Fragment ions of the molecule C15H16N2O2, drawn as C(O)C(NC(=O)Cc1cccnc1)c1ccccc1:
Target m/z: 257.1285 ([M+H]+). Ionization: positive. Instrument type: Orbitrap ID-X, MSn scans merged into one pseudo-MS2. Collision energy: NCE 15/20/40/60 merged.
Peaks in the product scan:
BIG PEAKS (>30%): 93.057 [C6H7N+],120.044 [C7H6NO+],257.128 [C15H17N2O2+]
MID-SIZE PEAKS (5-30%): 65.038,92.049 [C6H6N+],94.065 [C6H8N+],103.054 [C8H7+],121.065 [C8H9O+],137.071 [C7H9N2O+]
SMALL PEAKS (<5%): 79.054 [C6H7+],95.049,120.081 [C8H10N+]
